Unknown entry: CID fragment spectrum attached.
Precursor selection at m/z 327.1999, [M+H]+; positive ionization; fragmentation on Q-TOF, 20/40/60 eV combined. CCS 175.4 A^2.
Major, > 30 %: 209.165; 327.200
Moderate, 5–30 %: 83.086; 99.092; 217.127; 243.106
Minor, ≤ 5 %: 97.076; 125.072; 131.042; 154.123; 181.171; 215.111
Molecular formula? C16H24F2N4O. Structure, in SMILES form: CC(C)(C(=O)N1CCN(Cc2nccn2C(F)F)CC1)C1CC1.
